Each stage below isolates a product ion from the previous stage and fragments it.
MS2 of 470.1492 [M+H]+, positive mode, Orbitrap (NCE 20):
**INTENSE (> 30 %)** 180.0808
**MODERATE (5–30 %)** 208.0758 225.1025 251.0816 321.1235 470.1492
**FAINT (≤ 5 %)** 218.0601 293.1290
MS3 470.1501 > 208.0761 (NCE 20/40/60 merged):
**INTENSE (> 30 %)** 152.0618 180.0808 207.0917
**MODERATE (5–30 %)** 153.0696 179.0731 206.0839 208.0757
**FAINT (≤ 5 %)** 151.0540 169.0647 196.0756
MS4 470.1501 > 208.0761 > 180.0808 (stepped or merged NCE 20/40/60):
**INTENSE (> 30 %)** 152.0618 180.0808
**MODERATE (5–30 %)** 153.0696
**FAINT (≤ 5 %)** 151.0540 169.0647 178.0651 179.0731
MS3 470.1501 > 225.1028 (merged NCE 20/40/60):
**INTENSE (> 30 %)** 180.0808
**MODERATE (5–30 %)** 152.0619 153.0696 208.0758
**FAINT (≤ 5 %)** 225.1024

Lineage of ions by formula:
C22H21F5N3O3+ -(C8H11F5N2O2)-> C14H10NO+ -(CO)-> C13H10N+
{"formula": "C22H20F5N3O3", "smiles": "CC(C)(C(=O)NCC(F)(F)C(F)(F)F)C(=O)NC1C(=O)Nc2ccccc2-c2ccccc21"}
